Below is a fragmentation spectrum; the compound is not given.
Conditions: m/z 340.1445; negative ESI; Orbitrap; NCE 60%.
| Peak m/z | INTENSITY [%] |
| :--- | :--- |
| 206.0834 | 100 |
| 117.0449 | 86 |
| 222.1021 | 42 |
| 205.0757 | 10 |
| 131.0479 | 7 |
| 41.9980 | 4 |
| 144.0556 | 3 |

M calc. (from [M-H]-): 340.1445 + 1.0073 = 341.1518 Da
Accurate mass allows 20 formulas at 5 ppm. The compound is C22H19N3O (-3.0 ppm, 15 rings plus double bonds).
With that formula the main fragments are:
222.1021 C14H12N3-, loss of C8H6O
206.0834 C14H10N2-, loss of C8H8NO
205.0757 C14H9N2-, loss of C8H9NO
144.0556 C8H6N3-, loss of C14H12O
117.0449 C7H5N2-, loss of C15H13NO
41.9980 CNO-, loss of C21H18N2; cyanate
Taken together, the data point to O=C(Cc1ccccc1)NC(c1ccccc1)c1nc2ccccc2[nH]1 (C22H19N3O).
